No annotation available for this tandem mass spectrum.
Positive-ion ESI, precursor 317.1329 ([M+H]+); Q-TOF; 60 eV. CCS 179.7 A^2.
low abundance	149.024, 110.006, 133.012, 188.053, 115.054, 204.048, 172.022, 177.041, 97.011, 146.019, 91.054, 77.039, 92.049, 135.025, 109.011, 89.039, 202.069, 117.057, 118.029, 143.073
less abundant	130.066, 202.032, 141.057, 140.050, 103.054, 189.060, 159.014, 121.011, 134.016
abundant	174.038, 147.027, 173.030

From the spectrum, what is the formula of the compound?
C17H20N2O2S
Inferred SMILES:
Cc1nc(-c2ccsc2)ccc1C(=O)N1CCOCC1(C)C
Name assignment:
3,3-dimethyl-4-[2-methyl-6-(thiophen-3-yl)pyridine-3-carbonyl]morpholine
